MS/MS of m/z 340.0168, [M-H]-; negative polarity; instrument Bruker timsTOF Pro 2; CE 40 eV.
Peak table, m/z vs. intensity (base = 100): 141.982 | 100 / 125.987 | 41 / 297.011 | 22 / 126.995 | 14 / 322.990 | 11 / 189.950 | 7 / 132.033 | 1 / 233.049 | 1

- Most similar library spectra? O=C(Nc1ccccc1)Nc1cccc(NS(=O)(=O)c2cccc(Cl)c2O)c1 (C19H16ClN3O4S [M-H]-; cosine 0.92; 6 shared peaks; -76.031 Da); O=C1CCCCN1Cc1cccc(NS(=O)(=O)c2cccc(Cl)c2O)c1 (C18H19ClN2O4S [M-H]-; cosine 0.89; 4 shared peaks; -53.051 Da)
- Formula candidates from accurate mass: C13H12ClN3O4S (+1.1 ppm), C9H15Cl2F2NO6 (-1.1 ppm), C12H15ClF2NO2PS (+6.8 ppm), C14H10F3N3S2 (-8.1 ppm); 111 CHNOPSFCl formulas within 10 ppm
- Which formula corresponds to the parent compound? C13H12ClN3O4S
- What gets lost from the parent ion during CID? H3N (ammonia) to 322.990; CHNO (isocyanic acid) to 297.011
- Compute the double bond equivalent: 9
- Assigned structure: NC(=O)Nc1cccc(NS(=O)(=O)c2cc(Cl)ccc2O)c1
